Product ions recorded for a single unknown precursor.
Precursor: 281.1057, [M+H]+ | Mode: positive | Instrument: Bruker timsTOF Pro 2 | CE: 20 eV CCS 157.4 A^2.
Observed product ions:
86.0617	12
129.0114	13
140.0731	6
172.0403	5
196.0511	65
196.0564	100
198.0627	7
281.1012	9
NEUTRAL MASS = 280.0994
PRECURSOR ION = C12H17N4O2S+
FORMULA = C12H16N4O2S
RDBE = 7
GROUPS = amide; lactam
SMILES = C1CCC(=O)N1CCC(=O)Nc1nc(C2CC2)ns1
